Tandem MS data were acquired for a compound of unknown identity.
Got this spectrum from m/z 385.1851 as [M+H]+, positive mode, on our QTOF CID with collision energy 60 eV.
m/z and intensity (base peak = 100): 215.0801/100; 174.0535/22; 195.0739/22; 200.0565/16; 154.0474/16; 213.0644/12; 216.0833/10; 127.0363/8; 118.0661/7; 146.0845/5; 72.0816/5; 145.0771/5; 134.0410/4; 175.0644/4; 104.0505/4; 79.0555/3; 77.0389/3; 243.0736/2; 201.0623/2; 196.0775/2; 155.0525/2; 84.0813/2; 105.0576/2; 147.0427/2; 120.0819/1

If [M+H]+ is correct, the neutral compound is 385.1851 - 1.0073 = 384.1778 Da.
Mass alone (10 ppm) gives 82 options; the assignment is C18H23F3N4O2, error +1.3 ppm, RDBE 8.
Product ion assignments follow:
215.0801 C10H10F3N2+, loss of C8H14N2O2
213.0644 C10H8F3N2+, loss of C8H16N2O2
200.0565 C9H7F3N2+, loss of C9H17N2O2
174.0535 C8H7F3N+, loss of C10H17N3O2
72.0816 C4H10N+, loss of C14H14F3N3O2
Interpreted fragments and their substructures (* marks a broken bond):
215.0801 *C1CCc2nc(C)nc(C(F)(F)F)c2C1
213.0644 *C1CCc2nc(C)nc(C(F)(F)F)c2C1
200.0565 *c1nc2c(c(C(F)(F)F)n1)CC(*)CC2
72.0816 *CCN(*)CC
Conclusion: 1-ethyl-4-[2-methyl-4-(trifluoromethyl)-5,6,7,8-tetrahydroquinazoline-6-carbonyl]-1,4-diazepan-2-one, C18H23F3N4O2, CCN1CCCN(C(=O)C2CCc3nc(C)nc(C(F)(F)F)c3C2)CC1=O.
